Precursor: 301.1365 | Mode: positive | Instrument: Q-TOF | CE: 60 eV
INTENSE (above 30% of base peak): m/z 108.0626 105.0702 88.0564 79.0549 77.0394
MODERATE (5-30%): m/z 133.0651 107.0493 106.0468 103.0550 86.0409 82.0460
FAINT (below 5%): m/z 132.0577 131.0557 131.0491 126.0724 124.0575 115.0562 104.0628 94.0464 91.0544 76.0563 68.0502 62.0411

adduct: [M+H]+
formula: C14H18F2N2O3
groups: alcohol, urea, benzene ring
smiles: O=C(NC1COc2ccccc2C1)N(CCO)CC(F)F
name: 3-(2,2-difluoroethyl)-1-(3,4-dihydro-2H-1-benzopyran-3-yl)-3-(2-hydroxyethyl)urea
